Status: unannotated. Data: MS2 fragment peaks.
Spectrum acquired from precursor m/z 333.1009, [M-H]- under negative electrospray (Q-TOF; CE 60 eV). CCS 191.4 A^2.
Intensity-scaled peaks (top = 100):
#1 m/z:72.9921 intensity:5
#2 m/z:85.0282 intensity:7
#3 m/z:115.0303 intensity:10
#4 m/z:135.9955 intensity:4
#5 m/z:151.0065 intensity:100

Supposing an [M-H]- ion, M works out to 333.1009 + 1.0073 = 334.1082 Da.
Of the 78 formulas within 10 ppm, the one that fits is C17H19ClN2O3 (-0.7 ppm, RDBE 9).
Fragment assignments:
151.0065 C7H4ClN2-, loss of C10H14O3
135.9955 C7H3ClN-, loss of C10H15NO3
115.0303 C7H3N2-, loss of C10H15ClO3
85.0282 C4H5O2-, loss of C13H13ClN2O
72.9921 C2HO3-, loss of C15H17ClN2
Structural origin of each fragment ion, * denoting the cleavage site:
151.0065 *N(*)c1ccc(Cl)cc1C#N
135.9955 *c1ccc(Cl)cc1C#N
85.0282 *CCC(*)C(=O)O
72.9921 *OC(*)C(=O)O
Best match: O1C(C(=O)O)CCC1C1CCN(c2ccc(Cl)cc2C#N)CC1 [C17H19ClN2O3]
